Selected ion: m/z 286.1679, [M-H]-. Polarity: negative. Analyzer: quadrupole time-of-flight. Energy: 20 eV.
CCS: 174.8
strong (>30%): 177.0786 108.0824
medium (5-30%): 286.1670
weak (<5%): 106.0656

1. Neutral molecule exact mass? 287.1746
2. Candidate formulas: C7H23ClFN9 (+1.0 ppm), C15H21N5O (+2.0 ppm), C14H26ClN3O (-4.4 ppm), C10H21F4N5 (+6.5 ppm); 10 CHNOPSFCl formulas within 10 ppm
3. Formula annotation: C15H21N5O
4. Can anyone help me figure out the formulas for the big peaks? 177.0786 C8H9N4O-; 108.0824 C7H10N-; 106.0656 C7H8N-
5. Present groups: amide; nitrile
6. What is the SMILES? Cc1ccc(NCCNC(=O)C2(C#N)CCCCC2)nn1
